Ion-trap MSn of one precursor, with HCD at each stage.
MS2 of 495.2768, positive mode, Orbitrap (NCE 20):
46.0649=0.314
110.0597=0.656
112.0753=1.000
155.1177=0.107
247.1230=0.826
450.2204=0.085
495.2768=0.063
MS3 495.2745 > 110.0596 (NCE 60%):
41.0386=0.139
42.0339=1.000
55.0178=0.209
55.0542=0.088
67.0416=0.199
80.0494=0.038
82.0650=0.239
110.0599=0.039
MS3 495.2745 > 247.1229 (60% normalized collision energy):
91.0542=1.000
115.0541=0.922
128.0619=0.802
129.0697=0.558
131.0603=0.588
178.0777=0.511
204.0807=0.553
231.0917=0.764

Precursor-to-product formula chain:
C31H35N4O2+ -(C25H27N3O)-> C6H8NO+
C31H35N4O2+ -(C14H20N2O2)-> C17H15N2+
{"adduct": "[M+H]+", "formula": "C31H34N4O2", "smiles": "CCC(=C(c1ccc(OCCNCC=CC(=O)N(C)C)cc1)c1ccc2[nH]ncc2c1)c1ccccc1"}
